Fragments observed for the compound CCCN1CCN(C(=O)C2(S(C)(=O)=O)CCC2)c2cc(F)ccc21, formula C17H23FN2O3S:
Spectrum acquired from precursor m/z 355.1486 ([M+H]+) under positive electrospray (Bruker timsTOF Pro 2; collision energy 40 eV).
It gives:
HIGH (>30%) at m/z 194.1219	165.0830 [C9H10FN2+].
MID (5-30%) at m/z 247.1248 [C14H16FN2O+].
LOW (<5%) at m/z 71.0501.
Collision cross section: 176.1
